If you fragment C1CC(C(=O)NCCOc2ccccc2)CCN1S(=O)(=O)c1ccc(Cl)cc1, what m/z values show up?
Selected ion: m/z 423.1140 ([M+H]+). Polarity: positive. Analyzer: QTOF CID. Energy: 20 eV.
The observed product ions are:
+++ >30%:
329.073 [C14H18ClN2O3S+], 423.115 [C20H24ClN2O4S+], 258.036 [C11H13ClNO2S+], 286.031 [C12H13ClNO3S+]
++ 5-30%:
138.092 [C8H12NO+], 203.989 [C7H7ClNO2S+]
+ <5%:
174.962 [C6H4ClO2S+], 405.104 [C20H22ClN2O3S+]
